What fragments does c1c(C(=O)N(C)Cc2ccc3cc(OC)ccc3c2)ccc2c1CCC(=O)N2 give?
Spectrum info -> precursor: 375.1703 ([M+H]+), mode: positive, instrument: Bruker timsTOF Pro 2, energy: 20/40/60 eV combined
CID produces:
ProductMz RelativeIntensity label
128.0625 0.15 C10H8+
156.0576 0.04 C11H8O+
171.0812 1.00 C12H11O+
174.0556 0.09 C10H8NO2+
CCS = 196.5
